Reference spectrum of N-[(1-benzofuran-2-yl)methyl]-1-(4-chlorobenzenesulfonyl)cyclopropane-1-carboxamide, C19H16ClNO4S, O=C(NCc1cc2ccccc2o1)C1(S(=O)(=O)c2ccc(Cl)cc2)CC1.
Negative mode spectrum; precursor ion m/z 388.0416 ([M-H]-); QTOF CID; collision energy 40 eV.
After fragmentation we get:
<pre>
ion 93.0344: 2
ion 111.0008: 4 "C6H4Cl-"
ion 117.0342: 52 "C8H5O-"
ion 126.0112: 15
ion 150.0122: 2
ion 156.0577: 31
ion 169.0653: 6
ion 171.0817: 60
ion 174.9622: 10 "C6H4ClO2S-"
ion 194.0382: 100
ion 218.0378: 7
ion 254.0390: 2
ion 256.0540: 11
ion 296.0849: 3
ion 324.0806: 3
</pre>
Ion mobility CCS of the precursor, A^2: 190.9
